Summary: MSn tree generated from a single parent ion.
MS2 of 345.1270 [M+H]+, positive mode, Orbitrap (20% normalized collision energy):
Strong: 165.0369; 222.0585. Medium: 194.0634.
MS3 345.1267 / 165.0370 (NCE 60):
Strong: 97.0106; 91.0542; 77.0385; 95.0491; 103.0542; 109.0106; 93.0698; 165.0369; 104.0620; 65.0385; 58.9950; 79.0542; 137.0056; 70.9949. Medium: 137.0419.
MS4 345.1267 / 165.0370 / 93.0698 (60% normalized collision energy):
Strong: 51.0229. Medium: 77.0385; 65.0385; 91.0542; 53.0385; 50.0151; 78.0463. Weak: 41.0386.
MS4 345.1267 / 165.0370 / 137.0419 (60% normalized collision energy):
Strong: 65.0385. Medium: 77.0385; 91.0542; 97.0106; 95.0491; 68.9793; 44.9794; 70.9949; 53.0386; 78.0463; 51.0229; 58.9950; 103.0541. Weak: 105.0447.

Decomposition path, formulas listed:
C18H21N2O3S+, minus C9H12N2O2 gives C9H9OS+, minus CO gives C8H9S+
formula: C18H20N2O3S
smiles: COc1cccc(NC(=O)CNC(=O)c2cc3c(s2)CCCC3)c1
